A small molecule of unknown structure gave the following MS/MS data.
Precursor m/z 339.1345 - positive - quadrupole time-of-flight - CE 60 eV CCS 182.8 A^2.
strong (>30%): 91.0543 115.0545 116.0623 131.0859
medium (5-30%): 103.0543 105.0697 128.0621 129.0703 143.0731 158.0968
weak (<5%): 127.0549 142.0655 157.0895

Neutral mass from [M+H]+: 339.1345 - 1.0073 = 338.1272 Da.
Accurate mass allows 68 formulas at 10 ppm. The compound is C19H18N2O4 (+1.7 ppm, 12 rings plus double bonds).
With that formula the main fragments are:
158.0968 C11H12N+, loss of C8H7NO4
143.0731 C10H9N+, loss of C9H10NO4
105.0697 C8H9+, loss of C11H10N2O4
103.0543 C8H7+, loss of C11H12N2O4
91.0543 C7H7+, loss of C12H12N2O4
Everything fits n1c(Cn2cc(C(=O)OC)ccc2=O)coc1-c1ccc(C)cc1C, a C19H18N2O4 molecule.
